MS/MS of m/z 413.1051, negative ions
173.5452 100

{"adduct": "[M+Cl]-", "formula": "C17H22N4O4S", "precursor_ion": "C17H22ClN4O4S-", "instrument": "Orbitrap ID-X", "collision_energy": "NCE 15/20/60 merged"}
